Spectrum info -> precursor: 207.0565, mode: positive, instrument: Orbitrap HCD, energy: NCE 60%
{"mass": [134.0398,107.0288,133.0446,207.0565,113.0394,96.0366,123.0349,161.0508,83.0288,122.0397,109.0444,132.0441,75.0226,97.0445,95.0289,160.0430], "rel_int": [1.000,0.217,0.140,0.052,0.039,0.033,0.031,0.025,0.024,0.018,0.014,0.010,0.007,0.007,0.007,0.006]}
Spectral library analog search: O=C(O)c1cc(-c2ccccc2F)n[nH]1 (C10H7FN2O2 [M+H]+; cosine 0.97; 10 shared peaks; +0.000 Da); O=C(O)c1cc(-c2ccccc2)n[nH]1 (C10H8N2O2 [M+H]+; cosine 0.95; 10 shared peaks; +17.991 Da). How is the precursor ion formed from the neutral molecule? [M+H]+. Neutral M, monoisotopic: 206.0492. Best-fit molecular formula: C10H7FN2O2. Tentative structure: O=C(O)c1cc(-c2ccc(F)cc2)n[nH]1. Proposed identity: 5-(4-fluorophenyl)-1H-pyrazole-3-carboxylic acid.
